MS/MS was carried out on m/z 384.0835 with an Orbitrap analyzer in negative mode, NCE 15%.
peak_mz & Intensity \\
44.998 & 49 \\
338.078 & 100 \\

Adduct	[M+HCOO]-
Candidate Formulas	C15H15F2N3O2S (0.0 ppm), C9H21Cl2F2N5S (-2.9 ppm), C11H22N3O3PS2 (+3.8 ppm); 41 CHNOPSFCl formulas within 5 ppm
Formula	C15H15F2N3O2S
Precursor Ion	C16H16F2N3O4S-
Fragments	338.078 C15H14F2N3O2S-
Smiles	O=C(Nc1ccc(SC(F)F)cc1)c1cc2n(n1)CCCC2O
